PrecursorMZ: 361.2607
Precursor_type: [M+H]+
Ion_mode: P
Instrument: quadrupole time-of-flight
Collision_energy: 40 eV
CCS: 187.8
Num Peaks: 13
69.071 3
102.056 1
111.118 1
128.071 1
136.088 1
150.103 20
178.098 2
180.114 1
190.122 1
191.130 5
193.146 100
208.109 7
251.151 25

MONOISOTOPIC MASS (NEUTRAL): 360.2525. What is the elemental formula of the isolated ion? C20H33N4O2+. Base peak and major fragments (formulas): 251.151 C12H19N4O2+, 193.146 C10H17N4+, 191.130 C10H15N4+, 150.103 C8H12N3+. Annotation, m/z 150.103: C8H12N3+. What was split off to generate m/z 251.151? C8H14. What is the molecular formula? C20H32N4O2. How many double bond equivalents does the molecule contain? 7. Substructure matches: amide, aniline nitrogen, piperazine, pyrazole. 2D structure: CCC1CCCCC1OCC(=O)N1CCN(c2cc(C3CC3)n[nH]2)CC1.
